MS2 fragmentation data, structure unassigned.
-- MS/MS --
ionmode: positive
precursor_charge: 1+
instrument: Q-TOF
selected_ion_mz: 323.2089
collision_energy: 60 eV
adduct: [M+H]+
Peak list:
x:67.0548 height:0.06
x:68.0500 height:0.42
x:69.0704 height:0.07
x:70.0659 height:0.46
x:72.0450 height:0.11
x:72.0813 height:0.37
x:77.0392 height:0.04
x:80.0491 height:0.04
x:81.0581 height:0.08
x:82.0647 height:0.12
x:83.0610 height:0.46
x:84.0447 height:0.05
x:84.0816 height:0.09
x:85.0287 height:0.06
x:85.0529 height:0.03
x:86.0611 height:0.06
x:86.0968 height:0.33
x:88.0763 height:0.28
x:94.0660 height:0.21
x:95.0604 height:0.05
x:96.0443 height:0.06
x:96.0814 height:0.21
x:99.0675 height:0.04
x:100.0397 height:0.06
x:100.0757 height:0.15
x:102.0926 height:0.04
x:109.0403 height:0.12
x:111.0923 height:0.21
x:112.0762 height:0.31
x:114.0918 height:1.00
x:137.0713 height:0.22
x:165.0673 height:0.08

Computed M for [M+H]+: 323.2089 - 1.0073 = 322.2016
Filtering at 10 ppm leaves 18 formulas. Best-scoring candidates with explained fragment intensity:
C9H26N10OS +1.4 ppm, 94%
C16H26N4O3 +3.5 ppm, 100%
C10H27N8O2P +6.7 ppm, 92%
C21H26N2O -9.0 ppm, 97%
m/z 165.0673 -> C8H9N2O2+ (from C16H26N4O3); no match within C21H26N2O.
Record: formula C16H26N4O3; mass accuracy +3.5 ppm; RDBE 6; chosen by fragment support.
Interpreting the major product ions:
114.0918 C6H12NO+, loss of C10H15N3O2
83.0610 C4H7N2+, loss of C12H20N2O3
72.0813 C4H10N+, loss of C12H17N3O3
70.0659 C4H8N+, loss of C12H19N3O3
68.0500 C4H6N+, loss of C12H21N3O3
Bond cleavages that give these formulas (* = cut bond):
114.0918 *CC1CN(C)CCO1
72.0813 *CCN(C)C*
70.0659 *CCN(C)C*
68.0500 *CCN(C)C*
In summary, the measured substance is CN1CCOC(CNC(=O)CCc2nc(C3CCCC3)no2)C1, of composition C16H26N4O3.
